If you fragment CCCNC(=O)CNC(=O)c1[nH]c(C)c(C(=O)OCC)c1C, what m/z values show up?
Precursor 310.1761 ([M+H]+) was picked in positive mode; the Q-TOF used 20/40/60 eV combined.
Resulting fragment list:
194.0815 999 C10H12NO3+
166.0507 438 C8H8NO3+
251.1057 155 C12H15N2O4+
120.0458 112 C7H6NO+
148.0391 42 C8H6NO2+
195.0903 41
196.0859 32
Collision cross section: 180.7
